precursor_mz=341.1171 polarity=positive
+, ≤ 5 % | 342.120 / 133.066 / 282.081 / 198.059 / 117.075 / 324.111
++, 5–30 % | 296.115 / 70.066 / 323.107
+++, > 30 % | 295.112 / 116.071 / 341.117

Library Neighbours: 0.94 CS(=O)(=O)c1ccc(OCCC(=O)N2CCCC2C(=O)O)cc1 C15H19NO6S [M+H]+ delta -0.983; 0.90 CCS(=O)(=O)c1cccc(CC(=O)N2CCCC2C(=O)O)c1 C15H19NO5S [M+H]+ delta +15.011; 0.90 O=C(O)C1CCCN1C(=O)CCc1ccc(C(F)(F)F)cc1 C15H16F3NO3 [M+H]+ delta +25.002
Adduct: [M+H]+
Neutral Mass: 340.1093
Formula: C15H20N2O5S
Fragments: 295.112 C14H19N2O3S+, 116.071 C5H10NO2+, 70.066 C4H8N+
Diagnostic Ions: 70.066 = pyrrolinium (proline/pyrrolidine immonium)
Groups: carboxylic acid; amide; sulfonamide; benzene ring; pyrrolidine
Smiles: CNS(=O)(=O)c1ccc(CCC(=O)N2CCCC2C(=O)O)cc1
Instrument: Bruker timsTOF Pro 2
Collision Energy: 20 eV
Ccs: 166.1
